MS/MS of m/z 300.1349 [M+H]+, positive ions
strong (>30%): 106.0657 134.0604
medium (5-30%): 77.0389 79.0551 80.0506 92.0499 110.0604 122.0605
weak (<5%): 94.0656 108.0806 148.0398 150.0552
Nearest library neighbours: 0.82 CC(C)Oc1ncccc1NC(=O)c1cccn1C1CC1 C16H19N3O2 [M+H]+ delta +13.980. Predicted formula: C16H17N3O3. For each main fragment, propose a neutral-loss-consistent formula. 134.0604 C8H8NO+, 110.0604 C6H8NO+, 106.0657 C7H8N+. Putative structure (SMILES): NC(=O)COc1cccc(NC(=O)c2cc[nH]c2C2CC2)c1. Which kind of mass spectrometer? Bruker timsTOF Pro 2. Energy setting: 40 eV. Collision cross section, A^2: 169.9.
